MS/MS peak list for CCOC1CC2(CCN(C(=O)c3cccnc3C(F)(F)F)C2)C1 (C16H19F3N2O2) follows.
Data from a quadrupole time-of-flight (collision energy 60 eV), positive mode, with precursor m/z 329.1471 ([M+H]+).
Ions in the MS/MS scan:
146.022 (100), 96.026 (29), 128.032 (17), 103.030 (11), 91.055 (10), 174.017 (10), 95.014 (8), 77.039 (8)
